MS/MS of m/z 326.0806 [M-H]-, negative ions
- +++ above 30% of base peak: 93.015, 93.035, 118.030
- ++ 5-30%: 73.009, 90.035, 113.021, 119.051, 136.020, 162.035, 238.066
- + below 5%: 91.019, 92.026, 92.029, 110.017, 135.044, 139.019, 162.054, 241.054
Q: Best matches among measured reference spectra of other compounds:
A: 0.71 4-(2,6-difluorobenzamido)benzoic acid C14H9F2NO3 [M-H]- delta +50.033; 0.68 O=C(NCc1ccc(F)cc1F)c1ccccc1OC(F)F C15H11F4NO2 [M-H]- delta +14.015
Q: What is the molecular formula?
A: C16H13F4NO2
Q: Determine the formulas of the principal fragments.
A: 238.066 C15H9FNO-; 118.030 C7H4NO-; 113.021 C6H3F2-; 93.035 C6H5O-; 90.035 C6H4N-
Q: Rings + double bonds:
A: 9
Q: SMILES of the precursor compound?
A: CC(NC(=O)c1ccccc1OC(F)F)c1ccc(F)cc1F
Q: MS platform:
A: Bruker timsTOF Pro 2
Q: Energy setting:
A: 60 eV
Q: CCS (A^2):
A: 168.6
